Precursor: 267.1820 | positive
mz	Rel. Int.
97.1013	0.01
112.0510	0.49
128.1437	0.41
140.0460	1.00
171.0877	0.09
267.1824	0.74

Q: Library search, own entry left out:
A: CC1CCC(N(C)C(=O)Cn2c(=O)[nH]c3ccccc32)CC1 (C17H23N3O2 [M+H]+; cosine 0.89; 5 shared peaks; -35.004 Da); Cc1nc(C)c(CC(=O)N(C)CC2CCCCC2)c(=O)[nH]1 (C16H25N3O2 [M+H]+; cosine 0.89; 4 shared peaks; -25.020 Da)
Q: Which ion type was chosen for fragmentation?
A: [M+H]+
Q: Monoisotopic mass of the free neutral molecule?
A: 266.1743
Q: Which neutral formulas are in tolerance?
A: C13H22N4O2 (+1.7 ppm), C10H23FN4O3 (-2.6 ppm), C8H23ClN8 (+4.9 ppm); 6 CHNOPSFCl formulas within 10 ppm
Q: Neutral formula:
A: C13H22N4O2
Q: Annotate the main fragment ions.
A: 171.0877 C6H11N4O2+, 140.0460 C5H6N3O2+, 128.1437 C8H18N+, 112.0510 C4H6N3O+
Q: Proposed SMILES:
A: CN(CC1CCCCC1)C(=O)Cn1cnn(C)c1=O
Q: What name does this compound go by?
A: N-(cyclohexylmethyl)-N-methyl-2-(1-methyl-5-oxo-4,5-dihydro-1H-1,2,4-triazol-4-yl)acetamide
Q: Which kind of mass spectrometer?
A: Bruker timsTOF Pro 2
Q: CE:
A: 20 eV
Q: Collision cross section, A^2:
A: 163.4
